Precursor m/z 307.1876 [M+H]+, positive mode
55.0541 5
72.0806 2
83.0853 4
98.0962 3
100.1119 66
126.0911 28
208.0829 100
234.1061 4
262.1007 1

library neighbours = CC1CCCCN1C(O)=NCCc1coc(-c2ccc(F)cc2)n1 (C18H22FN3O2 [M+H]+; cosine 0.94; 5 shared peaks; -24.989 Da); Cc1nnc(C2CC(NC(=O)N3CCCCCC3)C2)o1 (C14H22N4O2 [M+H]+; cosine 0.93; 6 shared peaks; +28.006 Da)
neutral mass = 306.1804
candidate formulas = C14H22N6O2 (-0.3 ppm), C16H25F3O2 (-1.1 ppm), C11H23FN6O3 (-4.1 ppm), C19H27FS (-4.7 ppm); 9 CHNOPSFCl formulas within 5 ppm
formula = C14H22N6O2
smiles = O=C(Nc1n[nH]nc1C(=O)N1CCCC1)N1CCCCCC1
instrument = Orbitrap ID-X
collision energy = NCE 30
